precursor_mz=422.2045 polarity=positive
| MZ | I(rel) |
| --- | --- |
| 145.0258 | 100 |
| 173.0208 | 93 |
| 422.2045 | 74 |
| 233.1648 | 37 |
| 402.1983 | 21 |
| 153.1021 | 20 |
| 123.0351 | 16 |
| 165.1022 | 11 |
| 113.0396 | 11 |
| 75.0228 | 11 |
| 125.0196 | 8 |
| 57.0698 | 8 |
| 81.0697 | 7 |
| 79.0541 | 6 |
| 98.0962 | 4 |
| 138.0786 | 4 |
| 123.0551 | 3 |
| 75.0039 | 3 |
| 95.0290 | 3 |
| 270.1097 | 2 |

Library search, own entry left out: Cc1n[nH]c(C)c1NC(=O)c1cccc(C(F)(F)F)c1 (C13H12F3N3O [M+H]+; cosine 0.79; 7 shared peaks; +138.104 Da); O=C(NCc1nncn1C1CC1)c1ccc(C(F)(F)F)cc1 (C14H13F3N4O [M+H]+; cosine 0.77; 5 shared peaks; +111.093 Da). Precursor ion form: [M+H]+. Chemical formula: C22H26F3N3O2. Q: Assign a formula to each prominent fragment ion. 233.1648 C14H21N2O+, 173.0208 C8H4F3O+, 145.0258 C7H4F3+. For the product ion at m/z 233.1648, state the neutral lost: C8H6F3NO. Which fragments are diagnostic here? 57.0698 = butyl cation. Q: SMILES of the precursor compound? O=c1ccc(C(C)(C)C)nn1CC1CCN(C(=O)c2ccccc2C(F)(F)F)CC1. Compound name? 6-tert-butyl-2-({1-[2-(trifluoromethyl)benzoyl]piperidin-4-yl}methyl)-2,3-dihydropyridazin-3-one. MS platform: Orbitrap ID-X, MSn scans merged into one pseudo-MS2. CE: merged NCE 20/40/45/60.
